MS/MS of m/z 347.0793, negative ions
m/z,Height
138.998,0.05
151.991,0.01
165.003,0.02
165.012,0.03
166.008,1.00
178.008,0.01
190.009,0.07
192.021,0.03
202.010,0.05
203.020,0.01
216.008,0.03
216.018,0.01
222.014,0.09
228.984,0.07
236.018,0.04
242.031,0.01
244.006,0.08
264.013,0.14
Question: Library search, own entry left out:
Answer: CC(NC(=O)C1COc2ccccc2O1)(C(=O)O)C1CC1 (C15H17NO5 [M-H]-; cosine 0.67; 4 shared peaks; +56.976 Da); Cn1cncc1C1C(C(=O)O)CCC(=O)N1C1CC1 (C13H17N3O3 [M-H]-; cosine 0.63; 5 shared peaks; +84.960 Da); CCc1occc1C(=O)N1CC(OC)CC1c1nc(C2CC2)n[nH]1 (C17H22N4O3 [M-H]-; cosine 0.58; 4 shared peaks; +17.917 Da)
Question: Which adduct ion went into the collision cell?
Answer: [M-H]-
Question: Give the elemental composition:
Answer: C13H15F3N4O2S
Question: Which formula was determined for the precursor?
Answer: C13H14F3N4O2S-
Question: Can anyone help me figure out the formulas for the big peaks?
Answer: 166.008 C6H4N3OS-
Question: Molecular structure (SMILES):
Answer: O=C(Cn1cnc2snc(C)c2c1=O)N(CC(F)(F)F)C(C)C
Question: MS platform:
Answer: Bruker timsTOF Pro 2
Question: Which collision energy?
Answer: 40 eV
Question: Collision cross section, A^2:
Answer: 184.0
